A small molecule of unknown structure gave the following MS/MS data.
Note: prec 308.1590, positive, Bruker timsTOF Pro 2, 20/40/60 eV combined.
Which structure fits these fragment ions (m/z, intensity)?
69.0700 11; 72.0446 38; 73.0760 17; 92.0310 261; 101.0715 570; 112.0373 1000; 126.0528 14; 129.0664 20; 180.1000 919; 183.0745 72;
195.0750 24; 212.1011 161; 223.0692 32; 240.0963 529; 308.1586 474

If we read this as [M+H]+, the neutral should be 308.1590 - 1.0073 = 307.1517 Da.
formula_candidates=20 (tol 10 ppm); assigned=C13H20F3N3O2; error=+3.1 ppm; rdbe=4
Which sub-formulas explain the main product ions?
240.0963 C8H13F3N3O2+, loss of C5H8
223.0692 C8H10F3N2O2+, loss of C5H11N
212.1011 C7H13F3N3O+, loss of C6H8O
183.0745 C6H10F3N2O+, loss of C7H11NO
180.1000 C8H13F3N+, loss of C5H8N2O2
112.0373 C3H5F3N+, loss of C10H16N2O2
101.0715 C4H9N2O+, loss of C9H12F3NO
92.0310 C3H4F2N+, loss of C10H17FN2O2
72.0446 C3H6NO+, loss of C10H15F3N2O
Matched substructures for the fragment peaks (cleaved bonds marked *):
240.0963 *N(CC(=O)N1CCNC(=O)C1)CC(F)(F)F
180.1000 *CN(CC1CCC1)CC(F)(F)F
101.0715 *N1CCNC(=O)C1
Output: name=4-{2-[(cyclobutylmethyl)(2,2,2-trifluoroethyl)amino]acetyl}piperazin-2-one; formula=C13H20F3N3O2; smiles=C1CCC1CN(CC(=O)N1CCNC(=O)C1)CC(F)(F)F
A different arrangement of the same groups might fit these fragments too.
